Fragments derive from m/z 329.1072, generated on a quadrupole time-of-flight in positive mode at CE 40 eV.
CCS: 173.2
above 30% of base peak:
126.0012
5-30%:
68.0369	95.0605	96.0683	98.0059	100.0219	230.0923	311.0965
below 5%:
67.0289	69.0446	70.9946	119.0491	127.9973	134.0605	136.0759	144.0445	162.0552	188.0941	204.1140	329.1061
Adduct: [M+H]+
Formula: C16H16N4O2S
Smiles: Cc1ncsc1C(=O)Nc1cccc(OCCn2ccnc2)c1
